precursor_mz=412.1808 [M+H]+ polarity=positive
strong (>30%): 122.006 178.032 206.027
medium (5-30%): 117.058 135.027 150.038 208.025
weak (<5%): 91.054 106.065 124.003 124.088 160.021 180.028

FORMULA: C21H25N5O2S
PRECURSOR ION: C21H26N5O2S+
FRAGMENTS: 206.027 C10H8NO2S+, 178.032 C9H8NOS+, 150.038 C8H8NS+, 122.006 C6H4NS+, 117.058 C8H7N+
SMILES: CC1Sc2ccc(C(=O)N3CCC(c4nnc5n4CCCC5)CC3)cc2NC1=O
INSTRUMENT: Bruker timsTOF Pro 2
COLLISION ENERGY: 60 eV
CCS: 204.9
